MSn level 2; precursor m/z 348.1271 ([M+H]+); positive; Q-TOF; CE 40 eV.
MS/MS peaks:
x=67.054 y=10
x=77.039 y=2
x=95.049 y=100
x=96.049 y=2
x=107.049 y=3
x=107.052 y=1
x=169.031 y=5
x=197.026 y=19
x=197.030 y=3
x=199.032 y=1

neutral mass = 347.1191
precursor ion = C18H22NO4S+
fragments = 197.026 C9H9O3S+, 169.031 C8H9O2S+, 107.049 C7H7O+, 95.049 C6H7O+, 67.054 C5H7+
formula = C18H21NO4S
rdbe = 9
groups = amide; benzene ring; furan
smiles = C1CC1N(C(=O)c1cc(S(C)(=O)=O)ccc1C)C(C)c1ccco1
name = N-cyclopropyl-N-[1-(furan-2-yl)ethyl]-5-methanesulfonyl-2-methylbenzamide
